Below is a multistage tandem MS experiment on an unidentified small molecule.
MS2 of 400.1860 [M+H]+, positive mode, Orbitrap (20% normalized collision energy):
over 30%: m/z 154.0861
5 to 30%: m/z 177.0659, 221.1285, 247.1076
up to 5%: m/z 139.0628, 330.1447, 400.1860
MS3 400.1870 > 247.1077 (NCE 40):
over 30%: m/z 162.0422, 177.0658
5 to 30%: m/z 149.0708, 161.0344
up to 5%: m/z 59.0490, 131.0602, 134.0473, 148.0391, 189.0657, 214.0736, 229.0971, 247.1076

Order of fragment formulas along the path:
C21H26N3O5+ -(C8H11NO2)-> C13H15N2O3+
Q: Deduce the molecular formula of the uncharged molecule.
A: C21H25N3O5
Q: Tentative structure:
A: COc1cccc(NC(=O)Nc2ccc3c(c2)N(C)C(=O)C(C)(C)CO3)c1OC
